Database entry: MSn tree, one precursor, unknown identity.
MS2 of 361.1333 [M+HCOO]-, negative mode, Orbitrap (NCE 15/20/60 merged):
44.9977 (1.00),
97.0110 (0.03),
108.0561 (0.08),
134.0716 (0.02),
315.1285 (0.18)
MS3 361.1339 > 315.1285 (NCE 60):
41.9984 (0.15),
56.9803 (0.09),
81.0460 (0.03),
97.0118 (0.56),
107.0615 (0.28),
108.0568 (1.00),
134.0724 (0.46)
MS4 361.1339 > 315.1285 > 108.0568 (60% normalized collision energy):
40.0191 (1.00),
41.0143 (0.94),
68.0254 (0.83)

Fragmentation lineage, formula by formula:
C17H21N4O3S- -(CH2O2)-> C16H19N4OS- -(C11H13NOS)-> C5H6N3-
Q: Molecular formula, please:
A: C16H20N4OS
Q: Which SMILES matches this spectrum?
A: Cc1csc(C(=O)N2CCC(Nc3cc(C)ncn3)CC2)c1
